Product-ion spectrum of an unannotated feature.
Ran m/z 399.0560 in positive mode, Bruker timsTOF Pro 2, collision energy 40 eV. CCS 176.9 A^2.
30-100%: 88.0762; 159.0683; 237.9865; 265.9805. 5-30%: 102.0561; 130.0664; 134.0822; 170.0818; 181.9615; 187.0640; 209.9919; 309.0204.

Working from [M+H]+: M = 399.0560 - 1.0073 = 398.0487 Da.
The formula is C16H19BrN2O5 (+2.5 ppm, RDBE 8).
Product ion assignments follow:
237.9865 C10H9BrNO+, loss of C6H11NO4
209.9919 C9H9BrN+, loss of C7H11NO5
187.0640 C11H9NO2+, loss of C5H11BrNO3
159.0683 C10H9NO+, loss of C6H11BrNO4
130.0664 C9H8N+, loss of C7H12BrNO5
102.0561 C4H8NO2+, loss of C12H12BrNO3
88.0762 C4H10NO+, loss of C12H10BrNO4
Explained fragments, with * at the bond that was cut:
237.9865 *C1CCN(c2ccccc2Br)C1=O
187.0640 *C(=O)C1CCN(c2ccccc2*)C1=O
159.0683 *c1ccccc1N1CCC(*)C1=O
88.0762 *CN(*)CCOC
Structure: c1cccc(Br)c1N1CCC(C(=O)N(CCOC)CC(=O)O)C1=O (C16H19BrN2O5).
